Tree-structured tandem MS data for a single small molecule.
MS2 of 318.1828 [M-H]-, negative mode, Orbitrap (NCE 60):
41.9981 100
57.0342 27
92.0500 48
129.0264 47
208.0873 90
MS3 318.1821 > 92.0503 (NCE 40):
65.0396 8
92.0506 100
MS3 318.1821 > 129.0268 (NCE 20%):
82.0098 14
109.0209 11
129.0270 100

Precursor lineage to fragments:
C17H24N3O3- -(C11H18N2O3)-> C6H6N-
Give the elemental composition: C17H25N3O3
Predicted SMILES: CCCNC(=O)c1cccc(NC(=O)N2CCOCC(C)C2)c1
